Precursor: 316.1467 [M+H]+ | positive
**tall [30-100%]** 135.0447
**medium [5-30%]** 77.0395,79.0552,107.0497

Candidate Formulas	C11H24Cl2FN5 (+0.5 ppm), C17H18FN3O2 (+3.5 ppm), C9H23ClFN7S (-4.4 ppm), C9H22FN5O4S (+5.6 ppm), C14H22FN3O2S (-7.1 ppm); 36 CHNOPSFCl formulas within 10 ppm
Formula	C17H18FN3O2
Smiles	Cc1ccc(C(=O)N2CCN(c3ccc(F)cn3)CC2)cc1O
Instrument	Bruker timsTOF Pro 2
Collision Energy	40 eV
Ccs	170.3
